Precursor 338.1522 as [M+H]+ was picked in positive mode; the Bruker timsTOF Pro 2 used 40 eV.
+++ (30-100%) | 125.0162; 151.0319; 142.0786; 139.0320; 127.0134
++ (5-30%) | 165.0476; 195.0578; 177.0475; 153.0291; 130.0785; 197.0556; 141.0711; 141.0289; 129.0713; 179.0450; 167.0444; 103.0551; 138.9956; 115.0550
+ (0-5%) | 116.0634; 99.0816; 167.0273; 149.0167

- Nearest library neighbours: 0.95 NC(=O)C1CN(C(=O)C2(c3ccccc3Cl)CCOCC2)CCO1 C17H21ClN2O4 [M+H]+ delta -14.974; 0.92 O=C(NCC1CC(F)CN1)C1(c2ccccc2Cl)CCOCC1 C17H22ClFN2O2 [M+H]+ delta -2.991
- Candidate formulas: C18H24ClNO3 (+1.3 ppm), C16H23N3O3S (-3.2 ppm), C12H24F4NO3P (+5.7 ppm), C17H21F2N3S (+7.4 ppm), C9H17F2N9O3 (+8.0 ppm); 49 CHNOPSFCl formulas within 10 ppm
- Formula: C18H24ClNO3
- Diagnostic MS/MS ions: 125.0162 = chlorobenzyl
- RDBE: 7
- What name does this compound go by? 4-(2-chlorophenyl)-N-[1-(oxolan-2-yl)ethyl]oxane-4-carboxamide
- SMILES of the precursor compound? CC(NC(=O)C1(c2ccccc2Cl)CCOCC1)C1CCCO1
